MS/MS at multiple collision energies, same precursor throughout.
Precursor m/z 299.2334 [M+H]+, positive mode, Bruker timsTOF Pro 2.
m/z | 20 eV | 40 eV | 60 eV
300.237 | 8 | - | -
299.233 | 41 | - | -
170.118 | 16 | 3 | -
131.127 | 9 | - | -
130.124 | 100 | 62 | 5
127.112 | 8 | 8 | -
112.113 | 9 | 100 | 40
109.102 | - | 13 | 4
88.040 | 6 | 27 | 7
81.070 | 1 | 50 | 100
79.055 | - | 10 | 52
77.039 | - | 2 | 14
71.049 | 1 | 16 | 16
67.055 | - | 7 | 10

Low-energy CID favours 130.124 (C7H16NO+), whereas high-energy CID favours 81.070 (C6H9+).
Q: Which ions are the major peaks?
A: 170.118 C9H16NO2+; 130.124 C7H16NO+; 112.113 C7H14N+; 109.102 C8H13+; 81.070 C6H9+; 79.055 C6H7+; 71.049 C4H7O+
Q: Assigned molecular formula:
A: C16H30N2O3
Q: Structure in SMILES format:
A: CC(CCC1CCCO1)NC(=O)N(C)CC1CCCC1O
